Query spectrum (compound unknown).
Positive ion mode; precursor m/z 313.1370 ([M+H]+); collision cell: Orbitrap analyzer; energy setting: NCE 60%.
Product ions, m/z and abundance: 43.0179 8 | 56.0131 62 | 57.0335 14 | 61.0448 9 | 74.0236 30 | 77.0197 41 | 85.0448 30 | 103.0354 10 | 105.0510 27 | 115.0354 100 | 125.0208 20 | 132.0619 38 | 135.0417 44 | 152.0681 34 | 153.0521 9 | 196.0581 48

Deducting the [M+H]+ adduct from the precursor gives 313.1370 - 1.0073 = 312.1297 Da.
Mass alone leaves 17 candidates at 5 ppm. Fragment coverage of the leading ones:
C12H19F3N2O4 +0.1 ppm, 100%
C8H18F2N8OS +1.6 ppm, 64%
C15H18F2N2O3 +3.8 ppm, 70%
Peak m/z 196.0581 is consistent with C7H9F3NO2+, a subformula of C12H19F3N2O4 but not of C15H18F2N2O3.
The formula C12H19F3N2O4 best accounts for the observed fragments, at +0.1 ppm and RDBE 3.
Can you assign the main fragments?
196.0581 C7H9F3NO2+, loss of C5H11NO2
152.0681 C6H9F3N+, loss of C6H11NO4
135.0417 C6H6F3+, loss of C6H14N2O4
132.0619 C6H8F2N+, loss of C6H12FNO4
115.0354 C6H5F2+, loss of C6H15FN2O4
77.0197 C3H3F2+, loss of C9H17FN2O4
56.0131 C2H2NO+, loss of C10H18F3NO3
Give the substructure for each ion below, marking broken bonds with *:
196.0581 *C(=O)N1CCC(O)(C(F)(F)F)CC1
152.0681 *N1CCC(*)(C(F)(F)F)CC1
56.0131 *CNC(*)=O
The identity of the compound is O=C(NCC1COCCO1)N1CCC(O)(C(F)(F)F)CC1, formula C12H19F3N2O4.
